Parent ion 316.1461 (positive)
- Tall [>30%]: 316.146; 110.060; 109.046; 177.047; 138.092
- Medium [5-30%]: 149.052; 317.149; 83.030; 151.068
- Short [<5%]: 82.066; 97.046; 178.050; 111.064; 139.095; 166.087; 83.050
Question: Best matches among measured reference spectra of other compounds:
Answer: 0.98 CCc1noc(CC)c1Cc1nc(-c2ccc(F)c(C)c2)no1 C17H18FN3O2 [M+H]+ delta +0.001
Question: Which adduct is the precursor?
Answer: [M+H]+
Question: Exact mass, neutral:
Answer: 315.1383
Question: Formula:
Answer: C17H18FN3O2
Question: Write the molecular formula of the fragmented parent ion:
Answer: C17H19FN3O2+
Question: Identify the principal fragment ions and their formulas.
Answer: 177.047 C9H6FN2O+; 151.068 C8H8FN2+; 149.052 C8H6FN2+; 110.060 C6H8NO+; 109.046 C7H6F+; 97.046 C6H6F+; 82.066 C5H8N+
Question: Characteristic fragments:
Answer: 109.046 = fluorobenzyl
Question: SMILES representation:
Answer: CCc1noc(CC)c1Cc1nc(-c2ccc(C)c(F)c2)no1
Question: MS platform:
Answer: Bruker timsTOF Pro 2
Question: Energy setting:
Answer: 20/40/60 eV combined
Question: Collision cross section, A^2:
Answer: 181.0
